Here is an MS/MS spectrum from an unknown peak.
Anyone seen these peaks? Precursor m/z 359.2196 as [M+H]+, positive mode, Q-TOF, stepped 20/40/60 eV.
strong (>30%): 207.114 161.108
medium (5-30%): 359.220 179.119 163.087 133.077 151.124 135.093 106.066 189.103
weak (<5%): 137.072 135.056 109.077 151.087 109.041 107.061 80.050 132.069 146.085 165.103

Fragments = 207.114 C11H15N2O2+, 179.119 C10H15N2O+, 163.087 C9H11N2O+, 161.108 C10H13N2+, 133.077 C8H9N2+
Formula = C18H26N6O2
Groups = amide, piperidine, pyrazole
Smiles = C1(c2nn(CC)cc2C(=O)N2CCCC(n3ccnn3)C2)CCOCC1
